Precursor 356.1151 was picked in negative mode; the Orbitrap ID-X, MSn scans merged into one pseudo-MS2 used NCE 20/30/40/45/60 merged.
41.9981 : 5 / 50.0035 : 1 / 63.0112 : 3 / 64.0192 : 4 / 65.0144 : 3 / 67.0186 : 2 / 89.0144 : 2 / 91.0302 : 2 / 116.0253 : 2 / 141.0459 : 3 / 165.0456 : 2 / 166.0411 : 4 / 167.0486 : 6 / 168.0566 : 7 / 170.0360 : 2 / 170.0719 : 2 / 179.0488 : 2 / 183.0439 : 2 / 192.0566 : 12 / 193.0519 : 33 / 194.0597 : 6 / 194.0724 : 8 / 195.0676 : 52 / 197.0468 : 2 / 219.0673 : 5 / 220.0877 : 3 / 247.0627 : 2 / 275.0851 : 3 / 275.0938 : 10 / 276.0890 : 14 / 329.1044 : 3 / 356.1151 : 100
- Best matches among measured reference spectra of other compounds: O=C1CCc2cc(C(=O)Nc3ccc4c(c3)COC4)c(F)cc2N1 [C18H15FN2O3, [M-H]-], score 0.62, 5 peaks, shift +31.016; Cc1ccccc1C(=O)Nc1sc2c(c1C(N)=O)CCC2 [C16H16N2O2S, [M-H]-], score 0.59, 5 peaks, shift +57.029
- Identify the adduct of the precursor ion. [M-H]-
- So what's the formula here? C20H15N5O2
- Substructure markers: 41.9981 = cyanate
- Groups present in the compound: amide, pyridine, furan, pyrazole, alkyne
- Any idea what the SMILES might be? C#CCNC(=O)c1cc(-c2cccnc2)nc2c1cnn2Cc1ccco1
